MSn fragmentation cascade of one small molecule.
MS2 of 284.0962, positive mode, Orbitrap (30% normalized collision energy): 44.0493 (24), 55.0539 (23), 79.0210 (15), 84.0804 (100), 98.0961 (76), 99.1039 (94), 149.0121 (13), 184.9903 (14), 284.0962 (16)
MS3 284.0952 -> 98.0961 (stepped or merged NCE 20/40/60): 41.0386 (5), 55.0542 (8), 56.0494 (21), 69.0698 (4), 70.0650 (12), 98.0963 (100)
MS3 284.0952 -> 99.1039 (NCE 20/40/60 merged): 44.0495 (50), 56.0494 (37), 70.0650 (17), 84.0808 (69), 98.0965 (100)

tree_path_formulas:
C13H18NO4S+ -(C7H6O4S)-> C6H12N+
C13H18NO4S+ -(C7H5O4S)-> C6H13N+
Precursor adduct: [M+H]+
Assigned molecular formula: C13H17NO4S
Structure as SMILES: OC(=O)c1ccc(S(=O)(=O)N2CCCC(C)C2)cc1
